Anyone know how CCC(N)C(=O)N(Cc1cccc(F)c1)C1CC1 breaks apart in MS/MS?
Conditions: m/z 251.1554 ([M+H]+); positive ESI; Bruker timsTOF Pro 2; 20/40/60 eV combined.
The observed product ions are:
LARGE | 109.0452 / 166.1032
MEDIUM | 83.0292
SMALL | 251.1572
